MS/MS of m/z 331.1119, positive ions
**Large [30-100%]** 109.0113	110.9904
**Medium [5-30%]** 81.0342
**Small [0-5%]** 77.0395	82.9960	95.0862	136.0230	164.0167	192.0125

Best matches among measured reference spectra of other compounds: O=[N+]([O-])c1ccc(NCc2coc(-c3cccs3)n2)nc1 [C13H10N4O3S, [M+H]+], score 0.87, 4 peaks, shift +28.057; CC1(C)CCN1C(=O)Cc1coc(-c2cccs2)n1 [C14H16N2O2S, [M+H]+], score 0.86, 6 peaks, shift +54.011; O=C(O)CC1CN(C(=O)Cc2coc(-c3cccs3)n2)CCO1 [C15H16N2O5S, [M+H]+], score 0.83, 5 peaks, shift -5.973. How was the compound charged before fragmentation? [M+H]+. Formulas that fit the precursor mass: C9H20ClFN6O2S (+1.6 ppm), C17H18N2O3S (+2.5 ppm), C10H12F6N6 (+5.6 ppm), C14H14N6O4 (-9.2 ppm); 75 CHNOPSFCl formulas within 10 ppm. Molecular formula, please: C17H18N2O3S. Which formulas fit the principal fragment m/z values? 136.0230 C7H6NS+; 81.0342 C5H5O+. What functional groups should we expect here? amide; furan; thiophene. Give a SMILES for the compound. CC(CCc1ccco1)NC(=O)Cc1coc(-c2cccs2)n1. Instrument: Bruker timsTOF Pro 2. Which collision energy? 60 eV. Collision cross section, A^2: 175.5.
